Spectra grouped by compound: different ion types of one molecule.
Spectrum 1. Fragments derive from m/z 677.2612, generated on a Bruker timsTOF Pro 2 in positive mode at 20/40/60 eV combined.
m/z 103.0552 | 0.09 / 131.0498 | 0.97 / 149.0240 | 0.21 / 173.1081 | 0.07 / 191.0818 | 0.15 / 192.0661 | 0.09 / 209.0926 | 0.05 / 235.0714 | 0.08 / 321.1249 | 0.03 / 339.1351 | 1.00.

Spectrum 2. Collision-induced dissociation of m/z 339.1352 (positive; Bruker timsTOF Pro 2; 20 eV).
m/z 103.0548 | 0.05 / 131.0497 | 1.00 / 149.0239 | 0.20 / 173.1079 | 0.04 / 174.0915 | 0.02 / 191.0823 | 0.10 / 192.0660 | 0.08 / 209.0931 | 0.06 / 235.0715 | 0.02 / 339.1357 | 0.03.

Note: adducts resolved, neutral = 338.1270 from 677.2612 as [2M+H]+; 338.1279 from 339.1352 as [M+H]+.
Formula	C19H18N2O4
Fragments	from the [2M+H]+ precursor, 339.1351 C19H19N2O4+, 191.0818 C10H11N2O2+, 149.0240 C8H5O3+, 131.0498 C9H7O+, 103.0552 C8H7+
Smiles	O=C1CC(c2ccccc2)N(C(=O)c2ccc(C(=O)O)cc2)CCN1
